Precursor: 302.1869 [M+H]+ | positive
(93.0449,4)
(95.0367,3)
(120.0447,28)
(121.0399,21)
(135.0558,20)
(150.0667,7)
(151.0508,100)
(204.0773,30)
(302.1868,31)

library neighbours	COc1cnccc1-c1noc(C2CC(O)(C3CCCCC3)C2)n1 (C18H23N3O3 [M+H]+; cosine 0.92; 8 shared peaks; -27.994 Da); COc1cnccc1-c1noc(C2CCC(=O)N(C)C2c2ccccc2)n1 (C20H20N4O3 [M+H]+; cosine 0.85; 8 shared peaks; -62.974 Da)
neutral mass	301.1790
formula	C17H23N3O2
fragments	204.0773 C10H10N3O2+, 150.0667 C7H8N3O+, 135.0558 C7H7N2O+, 121.0399 C6H5N2O+, 120.0447 C7H6NO+, 95.0367 C5H5NO+, 93.0449 C5H5N2+
smiles	CCC(CC1CCCC1)c1nc(-c2ccncc2OC)no1
instrument	Bruker timsTOF Pro 2
collision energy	40 eV
ccs	184.2
